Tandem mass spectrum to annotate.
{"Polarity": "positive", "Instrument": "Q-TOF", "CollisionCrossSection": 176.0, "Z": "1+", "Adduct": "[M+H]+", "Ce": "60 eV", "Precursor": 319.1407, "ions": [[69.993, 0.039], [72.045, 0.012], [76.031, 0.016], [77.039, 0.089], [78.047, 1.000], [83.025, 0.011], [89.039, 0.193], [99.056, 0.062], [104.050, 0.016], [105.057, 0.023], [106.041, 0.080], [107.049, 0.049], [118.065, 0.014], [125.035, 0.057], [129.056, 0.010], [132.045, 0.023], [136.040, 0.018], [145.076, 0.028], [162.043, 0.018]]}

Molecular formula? C15H18N4O4. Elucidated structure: Cc1cc(NC(=O)N(Cc2ccc([N+](=O)[O-])cc2)C(C)C)no1. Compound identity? 3-(5-methyl-1,2-oxazol-3-yl)-1-[(4-nitrophenyl)methyl]-1-(propan-2-yl)urea.
